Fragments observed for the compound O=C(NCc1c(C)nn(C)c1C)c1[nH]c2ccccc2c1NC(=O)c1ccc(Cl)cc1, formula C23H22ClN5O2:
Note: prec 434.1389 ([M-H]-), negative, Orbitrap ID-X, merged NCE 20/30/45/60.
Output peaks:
m/z,Abund
102.0340,0.04
129.0447,0.07
157.0395,0.90
233.0705,0.06
267.0308,0.04
269.0473,1.00
434.1382,0.31
